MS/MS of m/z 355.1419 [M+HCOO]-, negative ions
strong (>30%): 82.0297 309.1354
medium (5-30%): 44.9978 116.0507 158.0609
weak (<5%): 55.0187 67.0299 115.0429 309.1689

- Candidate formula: C17H18N4O2
- What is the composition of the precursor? C18H19N4O4-
- Product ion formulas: 309.1354 C17H17N4O2-; 158.0609 C10H8NO-; 116.0507 C8H6N-; 82.0297 C4H4NO-; 67.0299 C3H3N2-
- SMILES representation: c1nccn1CCCNC(=O)c1c(-c2ccccc2)noc1C
- Name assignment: N-[3-(1H-imidazol-1-yl)propyl]-5-methyl-3-phenyl-1,2-oxazole-4-carboxamide
- Instrument: Orbitrap ID-X
- CE: stepped or merged NCE 15/20/60
